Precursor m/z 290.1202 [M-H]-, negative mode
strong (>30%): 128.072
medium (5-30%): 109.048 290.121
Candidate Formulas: C16H18FNO3 (+1.4 ppm), C11H18F5NO2 (+5.9 ppm), C9H21N7S2 (-8.6 ppm); 22 CHNOPSFCl formulas within 10 ppm
Formula: C16H18FNO3
Smiles: C1CN(C(=O)CC=Cc2ccc(F)cc2)CCC1C(=O)O
Instrument: Bruker timsTOF Pro 2
Collision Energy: 20 eV
Ccs: 188.9
